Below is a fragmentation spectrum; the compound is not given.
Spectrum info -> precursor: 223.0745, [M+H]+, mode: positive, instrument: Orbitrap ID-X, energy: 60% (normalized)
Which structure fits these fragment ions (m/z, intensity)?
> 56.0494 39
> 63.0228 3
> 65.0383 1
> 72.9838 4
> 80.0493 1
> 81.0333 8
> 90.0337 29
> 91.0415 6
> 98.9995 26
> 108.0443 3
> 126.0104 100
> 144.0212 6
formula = C10H11ClN4
name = Acetamiprid
smiles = CC(=NC#N)N(C)Cc1ccc(Cl)nc1
